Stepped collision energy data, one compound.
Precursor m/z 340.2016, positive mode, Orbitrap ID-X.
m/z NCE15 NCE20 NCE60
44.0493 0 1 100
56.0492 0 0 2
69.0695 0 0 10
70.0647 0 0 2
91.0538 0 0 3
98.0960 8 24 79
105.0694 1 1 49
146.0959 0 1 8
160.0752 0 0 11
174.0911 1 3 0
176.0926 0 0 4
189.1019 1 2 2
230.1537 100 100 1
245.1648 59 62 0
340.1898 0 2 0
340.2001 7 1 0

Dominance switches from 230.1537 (C15H20NO+) to 44.0493 (C2H6N+) across the collision energy range.
adduct	[M+H]+
fragments	230.1537 C15H20NO+; 160.0752 C10H10NO+; 105.0694 C8H9+; 98.0960 C6H12N+; 69.0695 C5H9+; 44.0493 C2H6N+
formula	C20H25N3O2
smiles	c1cc(C)ccc1CC(=O)N1CCCC(COc2ncc(C)cn2)C1
